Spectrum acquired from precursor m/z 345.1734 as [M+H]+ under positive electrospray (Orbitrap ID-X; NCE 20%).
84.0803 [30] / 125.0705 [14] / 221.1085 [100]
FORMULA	C18H21FN4O2
FRAGMENTS	221.1085 C12H14FN2O+; 125.0705 C6H9N2O+; 84.0803 C5H10N+
SMILES	Cc1cc(OC2CCCN(C(=O)Nc3ccc(F)cc3)C2)nc(C)n1
